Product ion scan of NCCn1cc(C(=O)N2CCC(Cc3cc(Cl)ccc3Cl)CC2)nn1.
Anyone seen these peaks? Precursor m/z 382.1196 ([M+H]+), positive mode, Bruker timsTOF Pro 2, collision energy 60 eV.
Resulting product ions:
faint, below 5% at m/z 69.0453; 84.0451 [C4H6NO+]; 94.0654 [C6H8N+]; 95.0610; 115.0551 [C9H7+]; 137.0149 [C8H6Cl+]; 162.0233 [C10H7Cl+].
moderate, 5-30% at m/z 68.0504 [C4H6N+]; 70.0293 [C3H4NO+]; 82.0654 [C5H8N+]; 83.0609; 96.0204; 129.0707 [C10H9+]; 150.0229 [C9H7Cl+]; 164.0395 [C10H9Cl+]; 184.9919 [C9H7Cl2+]; 244.0658 [C12H16Cl2N+].
intense, above 30% of base peak at m/z 111.0557; 158.9767 [C7H5Cl2+].
Ion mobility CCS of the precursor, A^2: 194.9
